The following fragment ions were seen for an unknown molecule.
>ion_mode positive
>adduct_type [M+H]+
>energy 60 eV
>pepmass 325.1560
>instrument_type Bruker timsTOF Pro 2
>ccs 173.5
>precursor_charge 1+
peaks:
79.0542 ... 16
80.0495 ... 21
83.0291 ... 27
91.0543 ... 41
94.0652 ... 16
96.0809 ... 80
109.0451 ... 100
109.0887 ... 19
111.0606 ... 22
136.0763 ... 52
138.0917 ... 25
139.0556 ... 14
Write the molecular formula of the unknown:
C16H21FN2O4
Molecular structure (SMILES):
Cc1ccc(F)c(OCC(=O)N2CCCC(O)(CC(N)=O)C2)c1
